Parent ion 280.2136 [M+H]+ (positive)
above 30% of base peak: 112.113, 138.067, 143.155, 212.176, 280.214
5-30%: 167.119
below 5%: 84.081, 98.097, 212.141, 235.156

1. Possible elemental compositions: C14H25N5O (+1.5 ppm), C11H26FN5O2 (-2.6 ppm), C13H30ClN3O (-5.1 ppm); 5 CHNOPSFCl formulas within 10 ppm
2. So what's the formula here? C14H25N5O
3. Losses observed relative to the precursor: C2H7N (dimethylamine or ethylamine) to 235.156
4. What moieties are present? tertiary amine, urea, imidazole
5. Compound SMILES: CN(CC1(N(C)C)CCC1)C(=O)NCCn1ccnc1
6. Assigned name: 3-{[1-(dimethylamino)cyclobutyl]methyl}-1-[2-(1H-imidazol-1-yl)ethyl]-3-methylurea
7. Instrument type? Bruker timsTOF Pro 2
8. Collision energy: 20 eV
9. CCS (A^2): 158.3
